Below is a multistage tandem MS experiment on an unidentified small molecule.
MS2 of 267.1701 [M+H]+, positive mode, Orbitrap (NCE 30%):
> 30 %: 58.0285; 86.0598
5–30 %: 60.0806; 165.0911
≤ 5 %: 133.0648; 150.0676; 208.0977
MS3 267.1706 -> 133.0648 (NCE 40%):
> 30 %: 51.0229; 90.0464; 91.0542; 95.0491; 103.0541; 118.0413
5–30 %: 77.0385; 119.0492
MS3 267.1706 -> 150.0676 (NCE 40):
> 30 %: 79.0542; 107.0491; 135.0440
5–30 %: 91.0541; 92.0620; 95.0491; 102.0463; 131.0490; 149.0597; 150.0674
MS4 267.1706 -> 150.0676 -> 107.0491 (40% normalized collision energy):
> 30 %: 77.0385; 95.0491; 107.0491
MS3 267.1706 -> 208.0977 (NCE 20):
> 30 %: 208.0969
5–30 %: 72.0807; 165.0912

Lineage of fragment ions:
C14H23N2O3+ -(C5H14N2O2)-> C9H9O+
C14H23N2O3+ -(C5H13N2O)-> C9H10O2+ -(C2H3O)-> C7H7O+
C14H23N2O3+ -(C3H9N)-> C11H14NO3+
1. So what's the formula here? C14H22N2O3
2. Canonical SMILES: CCN(C)C(=O)NCCc1ccc(OC)c(OC)c1
